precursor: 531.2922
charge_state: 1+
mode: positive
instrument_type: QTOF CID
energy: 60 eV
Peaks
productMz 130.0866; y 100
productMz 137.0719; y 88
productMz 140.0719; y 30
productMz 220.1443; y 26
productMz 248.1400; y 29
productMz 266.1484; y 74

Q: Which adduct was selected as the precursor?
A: [2M+H]+
Q: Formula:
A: C13H19N3O3
Q: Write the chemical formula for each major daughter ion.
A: 266.1484 C13H20N3O3+, 248.1400 C13H18N3O2+, 220.1443 C12H18N3O+, 140.0719 C7H10NO2+, 137.0719 C7H9N2O+, 130.0866 C6H12NO2+
Q: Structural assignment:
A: Cn1cc(CCC(=O)N2CCCC(C(=O)O)C2)cn1
